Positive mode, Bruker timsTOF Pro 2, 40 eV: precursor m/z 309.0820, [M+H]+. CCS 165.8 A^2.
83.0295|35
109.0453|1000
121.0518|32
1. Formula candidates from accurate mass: C13H13FN4O2S (+1.3 ppm), C12H15ClF2N2O3 (+2.6 ppm), C10H19F3O3S2 (+6.3 ppm), C15H11F3N2O2 (-8.2 ppm); 66 CHNOPSFCl formulas within 10 ppm
2. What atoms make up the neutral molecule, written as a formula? C13H13FN4O2S
3. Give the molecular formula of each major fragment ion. 109.0453 C7H6F+
4. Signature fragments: 109.0453 = fluorobenzyl
5. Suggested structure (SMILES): CCn1ncc(C#N)c1NS(=O)(=O)Cc1ccccc1F
6. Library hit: N-(4-cyano-1-ethyl-1H-pyrazol-5-yl)-1-(2-fluorophenyl)methanesulfonamide
